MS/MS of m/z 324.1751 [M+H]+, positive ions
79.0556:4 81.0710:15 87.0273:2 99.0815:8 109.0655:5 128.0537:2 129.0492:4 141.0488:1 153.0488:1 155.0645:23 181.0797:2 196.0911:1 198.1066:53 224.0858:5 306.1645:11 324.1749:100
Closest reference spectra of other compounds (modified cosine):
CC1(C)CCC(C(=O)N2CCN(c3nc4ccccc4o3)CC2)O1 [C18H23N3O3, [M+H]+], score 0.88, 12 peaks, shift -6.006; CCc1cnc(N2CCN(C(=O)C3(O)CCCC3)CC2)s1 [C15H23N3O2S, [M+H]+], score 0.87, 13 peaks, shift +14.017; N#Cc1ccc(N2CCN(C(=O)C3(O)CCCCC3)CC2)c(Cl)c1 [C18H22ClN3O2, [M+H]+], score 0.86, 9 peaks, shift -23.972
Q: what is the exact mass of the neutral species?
323.1667
Which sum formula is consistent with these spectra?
C16H25N3O2S
Calc. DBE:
6
Deduced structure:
Cc1nc(N2CCN(C(=O)C3(O)CCCCC3)CC2)sc1C
Exam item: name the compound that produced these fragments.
1-[4-(4,5-dimethyl-1,3-thiazol-2-yl)piperazine-1-carbonyl]cyclohexan-1-ol
Instrument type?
Bruker timsTOF Pro 2
CE:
stepped 20/40/60 eV
